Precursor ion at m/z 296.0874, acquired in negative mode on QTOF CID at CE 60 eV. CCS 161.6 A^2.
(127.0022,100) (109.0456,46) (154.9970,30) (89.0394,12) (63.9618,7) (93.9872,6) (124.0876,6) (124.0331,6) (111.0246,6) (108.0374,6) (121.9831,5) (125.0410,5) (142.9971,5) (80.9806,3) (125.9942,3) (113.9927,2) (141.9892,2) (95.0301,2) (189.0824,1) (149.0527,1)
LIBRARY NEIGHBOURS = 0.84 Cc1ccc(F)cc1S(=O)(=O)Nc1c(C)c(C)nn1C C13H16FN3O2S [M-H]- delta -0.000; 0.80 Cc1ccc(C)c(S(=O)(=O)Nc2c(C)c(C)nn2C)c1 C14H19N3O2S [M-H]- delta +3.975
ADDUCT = [M-H]-
FORMULA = C13H16FN3O2S
RDBE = 7
GROUPS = sulfonamide, benzene ring, pyrazole, aryl fluoride
SMILES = Cc1cc(F)ccc1S(=O)(=O)Nc1c(C)c(C)nn1C
